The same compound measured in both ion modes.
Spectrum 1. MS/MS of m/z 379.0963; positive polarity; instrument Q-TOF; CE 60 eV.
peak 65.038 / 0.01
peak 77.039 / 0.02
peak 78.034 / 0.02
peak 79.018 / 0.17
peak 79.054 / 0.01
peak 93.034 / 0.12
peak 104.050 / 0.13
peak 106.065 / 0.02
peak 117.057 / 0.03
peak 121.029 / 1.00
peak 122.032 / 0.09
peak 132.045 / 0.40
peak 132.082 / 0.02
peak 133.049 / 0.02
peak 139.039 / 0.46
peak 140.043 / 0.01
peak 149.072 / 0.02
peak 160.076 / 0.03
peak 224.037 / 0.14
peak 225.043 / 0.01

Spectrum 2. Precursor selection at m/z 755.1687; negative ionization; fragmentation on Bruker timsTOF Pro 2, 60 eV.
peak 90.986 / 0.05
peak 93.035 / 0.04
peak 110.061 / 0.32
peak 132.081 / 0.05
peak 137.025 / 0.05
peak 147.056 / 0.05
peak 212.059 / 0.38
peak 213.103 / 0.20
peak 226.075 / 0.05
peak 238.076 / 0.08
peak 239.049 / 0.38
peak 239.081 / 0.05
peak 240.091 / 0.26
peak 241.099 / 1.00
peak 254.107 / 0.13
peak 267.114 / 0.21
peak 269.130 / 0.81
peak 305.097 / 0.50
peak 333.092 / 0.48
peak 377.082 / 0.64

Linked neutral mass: 378.0890 from 379.0963 as [M+H]+; 378.0880 from 755.1687 as [2M-H]-
So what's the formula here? C17H18N2O6S. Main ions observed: from the [2M-H]- precursor, 269.130 C16H17N2O2-, 267.114 C16H15N2O2-, 241.099 C14H13N2O2-, 239.049 C10H11N2O3S-, 110.061 C6H8NO-. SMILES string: Cc1oc(CNC(=O)c2ccc(N3CCCS3(=O)=O)cc2)cc1C(=O)O.
